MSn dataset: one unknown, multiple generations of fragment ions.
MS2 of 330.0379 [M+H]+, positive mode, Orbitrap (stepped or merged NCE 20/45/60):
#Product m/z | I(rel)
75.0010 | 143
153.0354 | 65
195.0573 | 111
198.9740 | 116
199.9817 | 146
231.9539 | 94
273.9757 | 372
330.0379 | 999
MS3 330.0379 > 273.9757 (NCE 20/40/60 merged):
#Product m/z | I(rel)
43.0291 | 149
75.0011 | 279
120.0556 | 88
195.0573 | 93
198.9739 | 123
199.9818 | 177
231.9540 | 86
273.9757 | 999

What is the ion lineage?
C11H17BrN5S+ -(C4H8)-> C7H9BrN5S+
formula: C11H16BrN5S
name: N-[5-(4-bromo-1,5-dimethyl-1H-pyrazol-3-yl)-1,3,4-thiadiazol-2-yl]-N-isobutylamine
smiles: Cc1c(Br)c(-c2nnc(NCC(C)C)s2)nn1C
